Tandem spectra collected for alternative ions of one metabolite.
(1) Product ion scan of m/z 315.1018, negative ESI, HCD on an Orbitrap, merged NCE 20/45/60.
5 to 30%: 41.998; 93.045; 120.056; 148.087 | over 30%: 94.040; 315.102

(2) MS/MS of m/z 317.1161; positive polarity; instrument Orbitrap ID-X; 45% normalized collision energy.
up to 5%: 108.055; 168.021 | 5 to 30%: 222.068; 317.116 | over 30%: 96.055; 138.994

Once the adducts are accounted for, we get 316.1091 from 315.1018 as [M-H]-, 316.1088 from 317.1161 as [M+H]+.
Formula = C16H17ClN4O
Fragments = from the [M-H]- precursor, 148.087 C8H10N3-, 120.056 C6H6N3-, 94.040 C4H4N3-, 93.045 C5H5N2-, 41.998 CNO-
Smiles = O=C(c1ccccc1Cl)N1CCC(Nc2ccncn2)CC1
